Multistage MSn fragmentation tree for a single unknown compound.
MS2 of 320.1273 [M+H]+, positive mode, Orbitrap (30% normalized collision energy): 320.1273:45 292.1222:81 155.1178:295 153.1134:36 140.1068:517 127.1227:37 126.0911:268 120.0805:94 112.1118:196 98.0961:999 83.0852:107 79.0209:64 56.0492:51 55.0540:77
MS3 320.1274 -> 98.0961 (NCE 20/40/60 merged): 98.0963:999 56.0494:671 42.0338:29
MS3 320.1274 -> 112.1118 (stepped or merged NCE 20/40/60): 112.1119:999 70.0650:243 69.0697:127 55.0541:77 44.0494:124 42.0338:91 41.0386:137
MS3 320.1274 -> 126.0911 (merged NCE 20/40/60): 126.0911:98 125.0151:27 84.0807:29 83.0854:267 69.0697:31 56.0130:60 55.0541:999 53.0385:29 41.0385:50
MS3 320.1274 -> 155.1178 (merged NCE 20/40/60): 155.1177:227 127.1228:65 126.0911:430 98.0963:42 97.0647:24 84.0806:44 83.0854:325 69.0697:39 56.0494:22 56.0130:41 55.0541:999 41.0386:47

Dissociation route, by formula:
C15H19ClN5O+ -(C9H7ClN4O)-> C6H12N+
C15H19ClN5O+ -(C8H5ClN4O)-> C7H14N+
C15H19ClN5O+ -(C8H7ClN4)-> C7H12NO+
What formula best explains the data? C15H18ClN5O
What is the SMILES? c1(Cl)ccc(-c2nnnn2CC(=O)N2CCC(C)CC2)cc1
